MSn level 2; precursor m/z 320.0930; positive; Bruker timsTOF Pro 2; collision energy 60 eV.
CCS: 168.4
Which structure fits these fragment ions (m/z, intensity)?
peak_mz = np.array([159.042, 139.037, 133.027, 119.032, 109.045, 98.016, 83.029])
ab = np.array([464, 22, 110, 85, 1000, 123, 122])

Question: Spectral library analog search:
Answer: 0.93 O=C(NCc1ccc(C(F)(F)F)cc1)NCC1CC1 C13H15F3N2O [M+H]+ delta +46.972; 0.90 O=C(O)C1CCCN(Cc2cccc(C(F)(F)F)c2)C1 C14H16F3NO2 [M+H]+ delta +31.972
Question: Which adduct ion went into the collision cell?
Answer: [M+H-H2O]+
Question: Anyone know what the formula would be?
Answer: C14H18F3NO3S
Question: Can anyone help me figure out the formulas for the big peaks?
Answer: 159.042 C8H6F3+, 109.045 C7H6F+
Question: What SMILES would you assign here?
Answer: O=S(=O)(Cc1cccc(C(F)(F)F)c1)NC1CCCCC1O
